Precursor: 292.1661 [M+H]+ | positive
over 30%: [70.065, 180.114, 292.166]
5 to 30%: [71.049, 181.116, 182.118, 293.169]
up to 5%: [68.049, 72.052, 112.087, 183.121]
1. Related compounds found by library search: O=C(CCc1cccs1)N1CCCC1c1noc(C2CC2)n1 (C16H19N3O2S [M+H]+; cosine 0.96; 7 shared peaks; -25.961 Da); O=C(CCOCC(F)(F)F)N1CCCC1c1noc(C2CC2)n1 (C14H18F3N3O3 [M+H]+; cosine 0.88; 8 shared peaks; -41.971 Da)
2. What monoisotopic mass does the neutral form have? 291.1583
3. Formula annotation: C15H21N3O3
4. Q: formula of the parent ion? C15H22N3O3+
5. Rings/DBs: 7
6. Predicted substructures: amide, pyrrolidine
7. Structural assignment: O=C(CC1CCCO1)N1CCCC1c1noc(C2CC2)n1
8. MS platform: Bruker timsTOF Pro 2
9. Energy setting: 20/40/60 eV combined
10. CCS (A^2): 167.9
